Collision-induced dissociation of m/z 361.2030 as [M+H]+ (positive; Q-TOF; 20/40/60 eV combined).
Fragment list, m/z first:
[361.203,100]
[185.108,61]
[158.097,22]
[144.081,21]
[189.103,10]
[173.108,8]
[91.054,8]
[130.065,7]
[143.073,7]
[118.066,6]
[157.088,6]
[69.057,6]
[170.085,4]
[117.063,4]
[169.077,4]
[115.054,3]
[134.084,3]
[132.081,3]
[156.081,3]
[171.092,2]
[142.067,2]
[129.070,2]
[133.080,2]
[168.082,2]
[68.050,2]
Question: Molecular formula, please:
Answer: C22H24N4O
Question: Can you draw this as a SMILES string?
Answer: Cc1cccc(-n2cc(CNc3ccc4c(c3)CCCC(=O)N4)c(C)n2)c1
